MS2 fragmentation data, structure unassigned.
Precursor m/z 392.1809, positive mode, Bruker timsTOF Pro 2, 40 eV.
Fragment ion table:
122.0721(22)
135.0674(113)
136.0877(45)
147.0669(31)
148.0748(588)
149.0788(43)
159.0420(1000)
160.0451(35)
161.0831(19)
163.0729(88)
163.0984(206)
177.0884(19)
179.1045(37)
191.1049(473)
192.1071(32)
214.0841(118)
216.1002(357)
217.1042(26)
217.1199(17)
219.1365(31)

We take [M+H]+, so the intact neutral weighs 392.1809 - 1.0073 = 391.1736 Da.
Formula: C18H20F3N7, +1.0 ppm, RDBE 11 (one of 99 candidates at 10 ppm).
Key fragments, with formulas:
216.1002 C11H13F3N+, loss of C7H8N6
214.0841 C11H11F3N+, loss of C7H10N6
159.0420 C8H6F3+, loss of C10H15N7
ID: Cn1nnc2c(N3CCCN(Cc4ccc(C(F)(F)F)cc4)CC3)ncnc21  FORMULA: C18H20F3N7
